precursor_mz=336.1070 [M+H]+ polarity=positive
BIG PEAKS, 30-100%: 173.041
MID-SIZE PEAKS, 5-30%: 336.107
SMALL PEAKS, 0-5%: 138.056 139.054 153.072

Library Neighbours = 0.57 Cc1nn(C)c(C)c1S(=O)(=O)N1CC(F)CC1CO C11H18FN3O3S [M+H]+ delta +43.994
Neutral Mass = 335.0991
Candidate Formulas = C17H18FNO3S (+1.7 ppm), C11H14N9O2P (-3.2 ppm), C13H22Cl2F3NO (-9.9 ppm); 74 CHNOPSFCl formulas within 10 ppm
Formula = C17H18FNO3S
Groups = amide, sulfone, benzene ring, piperidine, aryl fluoride
Smiles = CS(=O)(=O)C1CCCN(C(=O)c2ccc(F)c3ccccc23)C1
Name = 1-(4-fluoronaphthalene-1-carbonyl)-3-methanesulfonylpiperidine
Instrument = Bruker timsTOF Pro 2
Collision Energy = 20 eV
Ccs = 170.7
